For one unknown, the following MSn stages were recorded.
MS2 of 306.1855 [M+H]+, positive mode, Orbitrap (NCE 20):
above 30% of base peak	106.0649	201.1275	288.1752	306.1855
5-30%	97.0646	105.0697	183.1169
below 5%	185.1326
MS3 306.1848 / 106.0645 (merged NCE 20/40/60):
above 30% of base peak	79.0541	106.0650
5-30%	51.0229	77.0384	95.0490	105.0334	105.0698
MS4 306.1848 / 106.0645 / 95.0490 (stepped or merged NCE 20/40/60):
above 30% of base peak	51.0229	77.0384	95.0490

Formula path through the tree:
C21H24NO+, minus C14H16O gives C7H8N+
FORMULA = C21H23NO
SMILES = CC12CCCC(=O)C1C(c1ccccc1)NC2c1ccccc1
